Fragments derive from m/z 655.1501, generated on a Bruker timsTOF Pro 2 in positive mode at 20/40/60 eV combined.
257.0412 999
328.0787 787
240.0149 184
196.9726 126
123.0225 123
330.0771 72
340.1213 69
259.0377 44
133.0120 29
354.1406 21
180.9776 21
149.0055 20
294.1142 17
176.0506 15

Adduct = [2M+H]+
Neutral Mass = 327.0711
Formula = C13H17N3O3S2
Precursor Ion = C26H35N6O6S4+
Smiles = CCNC(=O)NCCNS(=O)(=O)c1csc2ccccc12
